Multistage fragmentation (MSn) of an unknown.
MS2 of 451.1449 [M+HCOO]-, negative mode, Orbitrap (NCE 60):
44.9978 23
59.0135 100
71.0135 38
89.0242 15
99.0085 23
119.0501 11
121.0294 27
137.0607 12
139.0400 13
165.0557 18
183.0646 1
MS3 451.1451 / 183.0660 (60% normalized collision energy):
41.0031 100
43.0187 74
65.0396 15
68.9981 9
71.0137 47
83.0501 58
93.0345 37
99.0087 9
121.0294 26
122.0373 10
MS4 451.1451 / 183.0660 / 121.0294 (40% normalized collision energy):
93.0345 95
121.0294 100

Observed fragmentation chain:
C18H27O13-, minus C9H16O9 gives C9H11O4-, minus C2H6O2 gives C7H5O2-
What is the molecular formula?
C17H26O11
From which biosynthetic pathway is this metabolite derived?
Terpenoids; Monoterpenoids; Iridoids monoterpenoids
Propose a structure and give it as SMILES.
C(O)C1OC(OC2OC=CC3(O)C(O)CC(C)(OC(C)=O)C23)C(O)C(O)C1O
What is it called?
8-O-Acetylharpagide
Biological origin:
Ajuga decumbens, Ajuga reptans, Scrophularia scorodonia, Ajuga taiwanensis and 45 more
